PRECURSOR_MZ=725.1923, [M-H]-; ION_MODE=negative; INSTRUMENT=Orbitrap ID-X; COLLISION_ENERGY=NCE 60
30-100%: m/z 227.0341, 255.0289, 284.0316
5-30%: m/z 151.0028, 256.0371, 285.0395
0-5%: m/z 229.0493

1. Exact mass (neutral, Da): 726.2007
2. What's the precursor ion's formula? C32H37O19-
3. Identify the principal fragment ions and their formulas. 285.0395 C15H9O6-; 284.0316 C15H8O6-; 255.0289 C14H7O5-
4. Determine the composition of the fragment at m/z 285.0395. C15H9O6-
5. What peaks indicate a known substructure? 151.0028 = flavonoid A-ring RDA ion (1,3A-)
6. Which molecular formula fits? C32H38O19
7. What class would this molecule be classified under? Flavonoids
8. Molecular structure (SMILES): CC1OC(OCC2OC(Oc3c(-c4ccc(O)cc4)oc4cc(O)cc(O)c4c3=O)C(OC3OCC(O)C(O)C3O)C(O)C2O)C(O)C(O)C1O
9. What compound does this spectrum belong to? Camelliaside B
